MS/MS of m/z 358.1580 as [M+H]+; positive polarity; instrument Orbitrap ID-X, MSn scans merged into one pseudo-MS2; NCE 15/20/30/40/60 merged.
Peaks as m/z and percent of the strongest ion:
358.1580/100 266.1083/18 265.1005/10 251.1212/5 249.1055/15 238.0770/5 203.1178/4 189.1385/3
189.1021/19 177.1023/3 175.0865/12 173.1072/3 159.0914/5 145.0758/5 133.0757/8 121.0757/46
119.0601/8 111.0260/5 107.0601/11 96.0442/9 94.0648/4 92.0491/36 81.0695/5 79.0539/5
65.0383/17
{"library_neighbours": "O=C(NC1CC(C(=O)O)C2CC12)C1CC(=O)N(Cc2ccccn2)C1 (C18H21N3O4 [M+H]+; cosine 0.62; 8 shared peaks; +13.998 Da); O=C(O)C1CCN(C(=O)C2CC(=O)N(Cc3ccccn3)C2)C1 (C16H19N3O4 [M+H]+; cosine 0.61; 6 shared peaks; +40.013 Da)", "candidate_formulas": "C17H25FNO4P (+0.6 ppm), C19H23N3O2S (-1.0 ppm), C17H17F2N7 (-1.8 ppm), C11H25ClFN7OS (-1.9 ppm); 31 CHNOPSFCl formulas within 5 ppm", "formula": "C19H23N3O2S", "fragments": "189.1021 C11H13N2O+; 121.0757 C7H9N2+; 92.0491 C6H6N+", "groups": "benzene ring; pyridine; morpholine", "smiles": "O=S1(=Nc2ccccc2)CCC2(CC1)CN(c1ccccn1)CCO2"}
